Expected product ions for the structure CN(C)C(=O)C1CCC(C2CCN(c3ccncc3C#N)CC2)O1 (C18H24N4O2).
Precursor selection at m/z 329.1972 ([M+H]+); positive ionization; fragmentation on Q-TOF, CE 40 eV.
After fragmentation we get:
[
72.0449:9 <C3H6NO+>
79.0548:5 <C6H7+>
107.0859:7 <C8H11+>
114.0916:6 <C6H12NO+>
120.0559:7 <C6H6N3+>
132.0559:100 <C7H6N3+>
146.0718:9 <C8H8N3+>
180.1389:5 <C11H18NO+>
195.0915:5 <C13H11N2+>
212.1185:8 <C13H14N3+>
228.1497:10 <C14H18N3+>
238.1341:7 <C15H16N3+>
256.1446:57 <C15H18N3O+>
329.1975:7 <C18H25N4O2+>
]
Ion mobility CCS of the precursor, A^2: 176.6
